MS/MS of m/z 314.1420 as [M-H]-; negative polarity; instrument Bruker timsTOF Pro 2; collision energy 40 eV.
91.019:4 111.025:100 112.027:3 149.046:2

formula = C16H18FN5O
fragments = 111.025 C6H4FO-, 91.019 C6H3O-
smiles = CCC(CNc1ccc2nnc(C)n2n1)Oc1ccccc1F
